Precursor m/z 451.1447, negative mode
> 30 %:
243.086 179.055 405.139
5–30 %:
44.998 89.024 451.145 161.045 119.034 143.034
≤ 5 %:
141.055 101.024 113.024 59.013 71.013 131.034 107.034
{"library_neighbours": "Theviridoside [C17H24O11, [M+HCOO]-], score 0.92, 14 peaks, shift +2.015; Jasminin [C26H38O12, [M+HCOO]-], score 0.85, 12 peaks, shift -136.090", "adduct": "[M+HCOO]-", "candidate_formulas": "C21H24ClFN2O3 (+1.4 ppm), C17H26O11 (-2.5 ppm), C27H19FN2O (-4.0 ppm), C15H19FN10OS (+4.2 ppm); 81 CHNOPSFCl formulas within 5 ppm", "formula": "C17H26O11", "rdbe": "5", "groups": "ester, alcohol, methoxy, glycoside", "smiles": "COC(=O)C1=COC(OC2OC(CO)C(O)C(O)C2O)C2C(C)OC(O)CC12", "name": "Morroniside", "instrument": "Orbitrap ID-X", "collision_energy": "NCE 15"}
